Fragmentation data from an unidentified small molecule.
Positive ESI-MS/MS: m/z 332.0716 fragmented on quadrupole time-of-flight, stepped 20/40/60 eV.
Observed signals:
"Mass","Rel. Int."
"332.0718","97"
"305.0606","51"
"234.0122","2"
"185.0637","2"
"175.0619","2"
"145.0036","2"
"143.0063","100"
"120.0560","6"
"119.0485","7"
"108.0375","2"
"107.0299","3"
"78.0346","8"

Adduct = [M+H]+
Neutral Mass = 331.0636
Precursor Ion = C15H12ClFN5O+
Fragments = 143.0063 C7H5ClF+, 107.0299 C7H4F+
Formula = C15H11ClFN5O
Rdbe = 12
Groups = amide, benzene ring, pyridine, aryl fluoride, aryl chloride
Smiles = O=C(NCc1ccc(F)c(Cl)c1)c1ccnc(-n2cncn2)c1
